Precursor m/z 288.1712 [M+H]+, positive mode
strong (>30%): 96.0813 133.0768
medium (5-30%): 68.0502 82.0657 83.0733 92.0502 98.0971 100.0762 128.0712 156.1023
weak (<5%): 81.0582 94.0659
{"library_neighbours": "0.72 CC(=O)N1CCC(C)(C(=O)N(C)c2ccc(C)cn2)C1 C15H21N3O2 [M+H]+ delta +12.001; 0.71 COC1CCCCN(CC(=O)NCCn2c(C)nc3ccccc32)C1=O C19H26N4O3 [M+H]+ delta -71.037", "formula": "C16H21N3O2", "fragments": "156.1023 C8H14NO2+; 133.0768 C8H9N2+; 96.0813 C6H10N+", "rdbe": "8", "smiles": "COC(=O)CN1CCCCC1c1nc2ccccc2n1C", "name": "methyl 2-[2-(1-methyl-1H-1,3-benzodiazol-2-yl)piperidin-1-yl]acetate", "instrument": "Bruker timsTOF Pro 2", "collision_energy": "60 eV", "ccs": "165.9"}
